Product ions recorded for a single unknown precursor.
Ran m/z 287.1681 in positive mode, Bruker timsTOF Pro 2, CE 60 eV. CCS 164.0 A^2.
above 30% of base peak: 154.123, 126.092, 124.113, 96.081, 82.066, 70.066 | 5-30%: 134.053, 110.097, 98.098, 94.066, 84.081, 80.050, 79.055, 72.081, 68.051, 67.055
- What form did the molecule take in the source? [M+H]+
- Neutral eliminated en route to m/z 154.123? C4H5F2N3
- Assigned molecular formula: C13H20F2N4O
- RDBE: 5
- Structure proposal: CC1CN(Cc2ncnn2CC(F)F)CC2(CCC2)O1
